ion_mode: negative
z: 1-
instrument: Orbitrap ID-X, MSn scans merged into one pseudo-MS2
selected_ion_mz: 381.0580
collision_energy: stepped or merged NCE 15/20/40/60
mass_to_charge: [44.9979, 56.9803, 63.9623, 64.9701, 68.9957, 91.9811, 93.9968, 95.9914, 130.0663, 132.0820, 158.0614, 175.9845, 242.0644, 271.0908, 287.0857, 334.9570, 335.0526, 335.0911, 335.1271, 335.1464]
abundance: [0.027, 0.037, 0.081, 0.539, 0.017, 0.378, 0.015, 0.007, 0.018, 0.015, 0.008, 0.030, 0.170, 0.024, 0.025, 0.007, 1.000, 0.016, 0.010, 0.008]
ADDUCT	[M+HCOO]-
CANDIDATE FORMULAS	C10H23Cl2N2O2PS (+0.9 ppm), C15H16N2O3S2 (-1.3 ppm), C11H13FN2O9 (-2.1 ppm); 56 CHNOPSFCl formulas within 5 ppm
FORMULA	C15H16N2O3S2
FRAGMENTS	335.0526 C15H15N2O3S2-, 242.0644 C14H12NOS-, 91.9811 CH2NO2S-, 64.9701 HO2S-, 63.9623 O2S-
SMILES	C1CN(C(=O)c2cc(S(=O)(=O)NC)cs2)c2c(C)cccc21
